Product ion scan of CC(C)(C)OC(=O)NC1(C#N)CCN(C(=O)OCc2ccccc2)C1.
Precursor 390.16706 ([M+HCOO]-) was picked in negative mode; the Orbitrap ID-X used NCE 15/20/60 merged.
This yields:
{"mz": [41.99805,44.99768,57.03403,73.06535,107.02450,135.01943,243.07685,317.15063,344.16108],
 "int": [60,69,24,28,40,56,55,999,86]}
